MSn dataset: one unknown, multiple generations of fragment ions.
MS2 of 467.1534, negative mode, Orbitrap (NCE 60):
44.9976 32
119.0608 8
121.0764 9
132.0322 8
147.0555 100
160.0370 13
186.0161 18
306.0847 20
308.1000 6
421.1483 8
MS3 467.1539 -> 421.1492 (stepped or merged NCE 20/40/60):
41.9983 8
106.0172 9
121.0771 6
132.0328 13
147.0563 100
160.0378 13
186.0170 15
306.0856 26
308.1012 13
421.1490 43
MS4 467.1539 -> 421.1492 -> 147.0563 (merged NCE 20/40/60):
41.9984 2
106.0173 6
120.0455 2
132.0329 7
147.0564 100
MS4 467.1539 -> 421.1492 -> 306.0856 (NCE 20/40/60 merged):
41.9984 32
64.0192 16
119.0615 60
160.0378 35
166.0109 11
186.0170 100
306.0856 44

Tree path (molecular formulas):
C21H22F3N4O5- -(CH2O2)-> C20H20F3N4O3- -(C12H13F3N2O2)-> C8H7N2O-
C21H22F3N4O5- -(CH2O2)-> C20H20F3N4O3- -(C5H9NO2)-> C15H11F3N3O-
adduct	[M+HCOO]-
formula	C20H21F3N4O3
smiles	O=C(Cn1nc(C(=O)N2CCOCC2)cc1C1CC1)Nc1cccc(C(F)(F)F)c1
